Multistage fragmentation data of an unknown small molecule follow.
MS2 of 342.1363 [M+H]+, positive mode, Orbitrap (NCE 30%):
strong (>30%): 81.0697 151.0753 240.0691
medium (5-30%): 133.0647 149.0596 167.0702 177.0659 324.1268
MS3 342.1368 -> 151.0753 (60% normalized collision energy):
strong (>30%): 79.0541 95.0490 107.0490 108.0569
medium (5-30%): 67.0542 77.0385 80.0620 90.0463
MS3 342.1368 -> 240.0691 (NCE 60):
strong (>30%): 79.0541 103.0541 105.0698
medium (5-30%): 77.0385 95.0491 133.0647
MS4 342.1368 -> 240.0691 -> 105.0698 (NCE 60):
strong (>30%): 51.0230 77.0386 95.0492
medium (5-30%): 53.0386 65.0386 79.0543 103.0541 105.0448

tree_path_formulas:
C16H24NO5S+ -(C7H13NO3S)-> C9H11O2+
C16H24NO5S+ -(C5H10O2)-> C11H14NO3S+ -(C3H5NO3S)-> C8H9+
Composition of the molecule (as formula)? C16H23NO5S. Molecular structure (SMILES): Cc1cc(C(=O)O)cc(S(=O)(=O)N(C)CC2CCCOC2)c1C.
